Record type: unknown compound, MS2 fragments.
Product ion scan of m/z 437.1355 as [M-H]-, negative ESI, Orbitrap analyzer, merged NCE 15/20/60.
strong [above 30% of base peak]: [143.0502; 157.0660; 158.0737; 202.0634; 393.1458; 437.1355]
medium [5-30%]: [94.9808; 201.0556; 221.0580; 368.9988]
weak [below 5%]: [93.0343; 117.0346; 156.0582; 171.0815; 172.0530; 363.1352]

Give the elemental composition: C26H21F3O3
Assigned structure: CC#CC(CC(=O)O)c1ccc(OCc2cccc(-c3ccc(C(F)(F)F)cc3)c2)cc1
